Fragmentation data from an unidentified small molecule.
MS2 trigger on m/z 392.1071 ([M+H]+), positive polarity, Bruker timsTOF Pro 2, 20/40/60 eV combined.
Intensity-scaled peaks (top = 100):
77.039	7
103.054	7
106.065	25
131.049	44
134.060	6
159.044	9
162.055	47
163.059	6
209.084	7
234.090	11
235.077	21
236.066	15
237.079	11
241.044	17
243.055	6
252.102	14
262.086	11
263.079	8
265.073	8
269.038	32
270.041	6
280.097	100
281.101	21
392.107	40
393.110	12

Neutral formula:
C21H17N3O3S
Annotation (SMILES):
Cc1ccc(NC(=O)c2oc3ccccc3c2CSc2ncccn2)c(O)c1
